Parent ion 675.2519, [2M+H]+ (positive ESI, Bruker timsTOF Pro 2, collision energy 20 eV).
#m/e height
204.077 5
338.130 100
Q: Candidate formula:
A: C19H16FN3O2
Q: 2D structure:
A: Cc1nnc(-c2cccc(C(=O)NC3CCc4ccc(F)cc43)c2)o1
